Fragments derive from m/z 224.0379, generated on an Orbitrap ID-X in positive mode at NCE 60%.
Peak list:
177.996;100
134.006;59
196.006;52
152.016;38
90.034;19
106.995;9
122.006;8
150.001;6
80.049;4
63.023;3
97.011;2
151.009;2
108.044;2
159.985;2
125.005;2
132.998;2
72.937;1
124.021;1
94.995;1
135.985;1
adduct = [M+H]+
formula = C10H9NO3S
smiles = CCOc1ccnc2sc(C(=O)O)cc12
